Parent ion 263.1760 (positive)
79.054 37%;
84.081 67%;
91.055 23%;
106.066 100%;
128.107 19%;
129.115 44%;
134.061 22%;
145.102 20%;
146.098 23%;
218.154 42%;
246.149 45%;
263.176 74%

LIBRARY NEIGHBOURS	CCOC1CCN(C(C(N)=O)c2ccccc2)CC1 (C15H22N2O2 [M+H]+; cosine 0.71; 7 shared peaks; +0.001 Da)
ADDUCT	[M+H]+
FORMULA	C15H22N2O2
PRECURSOR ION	C15H23N2O2+
DIAGNOSTIC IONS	91.055 = benzyl/tropylium
SMILES	c1ccccc1C(C(N)=O)N1CC(C)OC(C)(C)C1
INSTRUMENT	Bruker timsTOF Pro 2
COLLISION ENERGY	stepped 20/40/60 eV
CCS	161.2
